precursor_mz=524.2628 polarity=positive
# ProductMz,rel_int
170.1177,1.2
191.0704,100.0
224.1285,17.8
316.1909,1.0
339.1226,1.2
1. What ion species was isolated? [M+H]+
2. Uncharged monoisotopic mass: 523.2570
3. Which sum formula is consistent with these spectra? C30H37NO7
4. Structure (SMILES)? CCN(CC)C(=O)CC(C)(C(=O)C=Cc1ccc(OC)c(OC)c1)C(=O)C=Cc1ccc(OC)c(OC)c1
5. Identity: TML-6
6. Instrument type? Orbitrap ID-X
7. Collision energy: NCE 15%
